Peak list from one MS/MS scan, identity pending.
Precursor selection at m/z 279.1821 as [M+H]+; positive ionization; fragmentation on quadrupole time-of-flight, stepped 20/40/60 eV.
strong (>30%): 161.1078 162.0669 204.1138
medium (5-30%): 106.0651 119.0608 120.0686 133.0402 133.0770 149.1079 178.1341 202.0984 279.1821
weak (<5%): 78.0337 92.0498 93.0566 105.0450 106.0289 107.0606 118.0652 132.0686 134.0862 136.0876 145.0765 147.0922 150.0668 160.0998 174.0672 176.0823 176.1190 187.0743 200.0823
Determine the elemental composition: C14H22N4O2
Predicted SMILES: CC(CO)NC(=O)NCc1ccc(N2CCCC2)nc1
Which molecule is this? 3-(1-hydroxypropan-2-yl)-1-{[6-(pyrrolidin-1-yl)pyridin-3-yl]methyl}urea
